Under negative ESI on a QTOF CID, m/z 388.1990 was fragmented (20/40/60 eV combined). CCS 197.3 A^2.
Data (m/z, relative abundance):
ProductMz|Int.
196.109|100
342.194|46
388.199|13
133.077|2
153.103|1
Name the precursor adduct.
[M+HCOO]-
Mass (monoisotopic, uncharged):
343.2008
Which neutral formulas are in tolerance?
C18H25N5O2 (-0.1 ppm), C9H27FN9O2P (-0.4 ppm), C12H31Cl2N7 (-2.9 ppm), C13H25F4N5O (+3.7 ppm); 27 CHNOPSFCl formulas within 10 ppm
Composition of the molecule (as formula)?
C18H25N5O2
So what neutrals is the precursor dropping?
CH2O2 (formic acid from the adduct) to 342.194
Known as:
1-[2-(2-cyclopropylpyrimidin-5-yl)ethyl]-3-{6-oxo-5-azaspiro[3.5]nonan-9-yl}urea
Structure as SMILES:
O=C1CCC(NC(=O)NCCc2cnc(C3CC3)nc2)C2(CCC2)N1
